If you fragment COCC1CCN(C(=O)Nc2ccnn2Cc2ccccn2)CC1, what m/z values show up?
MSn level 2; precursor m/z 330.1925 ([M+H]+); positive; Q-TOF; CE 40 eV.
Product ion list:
30-100%	92.050 [C6H6N+], 201.078 [C10H9N4O+]
5-30%	98.097 [C6H12N+], 130.123 [C7H16NO+]
0-5%	81.070 [C6H9+]
CCS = 182.1
